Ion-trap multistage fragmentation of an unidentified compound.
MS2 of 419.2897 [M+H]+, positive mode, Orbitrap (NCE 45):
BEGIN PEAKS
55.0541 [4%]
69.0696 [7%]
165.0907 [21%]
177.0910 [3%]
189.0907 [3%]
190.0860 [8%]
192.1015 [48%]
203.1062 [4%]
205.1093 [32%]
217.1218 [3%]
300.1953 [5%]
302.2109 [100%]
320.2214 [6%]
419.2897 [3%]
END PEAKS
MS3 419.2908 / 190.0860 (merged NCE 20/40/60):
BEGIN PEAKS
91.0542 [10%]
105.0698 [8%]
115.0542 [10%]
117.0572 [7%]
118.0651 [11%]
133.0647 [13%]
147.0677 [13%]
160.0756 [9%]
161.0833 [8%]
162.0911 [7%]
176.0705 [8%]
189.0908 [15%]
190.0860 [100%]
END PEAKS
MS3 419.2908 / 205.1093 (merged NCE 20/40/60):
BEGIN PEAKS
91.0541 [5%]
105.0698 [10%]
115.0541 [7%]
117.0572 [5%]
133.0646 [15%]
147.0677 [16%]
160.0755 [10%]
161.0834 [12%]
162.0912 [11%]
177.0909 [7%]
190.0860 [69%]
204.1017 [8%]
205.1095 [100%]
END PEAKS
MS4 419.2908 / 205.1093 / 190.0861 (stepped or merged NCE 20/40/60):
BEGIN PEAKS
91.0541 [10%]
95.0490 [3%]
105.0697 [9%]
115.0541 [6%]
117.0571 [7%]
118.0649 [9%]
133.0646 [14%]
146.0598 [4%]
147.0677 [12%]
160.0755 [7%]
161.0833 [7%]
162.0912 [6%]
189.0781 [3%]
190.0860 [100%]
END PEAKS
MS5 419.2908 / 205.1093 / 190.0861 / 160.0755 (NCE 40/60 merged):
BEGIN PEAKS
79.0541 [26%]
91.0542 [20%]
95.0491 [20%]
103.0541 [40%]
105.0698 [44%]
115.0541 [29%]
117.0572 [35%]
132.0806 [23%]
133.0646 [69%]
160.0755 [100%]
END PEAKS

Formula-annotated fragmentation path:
C24H39N2O4+, minus C13H27NO2 gives C11H12NO2+
C24H39N2O4+, minus C12H24NO2 gives C12H15NO2+, minus CH3 gives C11H12NO2+, minus CH2O gives C10H10NO+
Question: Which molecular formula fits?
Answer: C24H38N2O4
Question: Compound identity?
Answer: Valbenazine
Question: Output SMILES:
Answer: N12CCc3cc(OC)c(OC)cc3C1CC(OC(=O)C(N)C(C)C)C(CC(C)C)C2
